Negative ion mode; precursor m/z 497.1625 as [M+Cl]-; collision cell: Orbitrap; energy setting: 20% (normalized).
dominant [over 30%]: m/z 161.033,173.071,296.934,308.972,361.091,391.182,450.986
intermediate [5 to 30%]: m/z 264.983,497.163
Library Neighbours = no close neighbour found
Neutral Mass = 462.1930
Candidate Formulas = C25H26F4N2O2 (+0.1 ppm), C15H27FN10O4S (+2.1 ppm), C21H33F2N2O3PS (+2.9 ppm), C26H30N4S2 (+4.1 ppm), C18H26N10O3S (+4.5 ppm); 115 CHNOPSFCl formulas within 5 ppm
Formula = C25H26F4N2O2
Fragments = 391.182 C24H24FN2O2-
Class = Organoheterocyclic compounds > Quinolines and derivatives > Aminoquinolines and derivatives
Smiles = c12cc(F)cc(C(C)(C)CC(O)(CNc3cccc4nc(C)ccc34)C(F)(F)F)c1OCC2
Name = Mapracorat
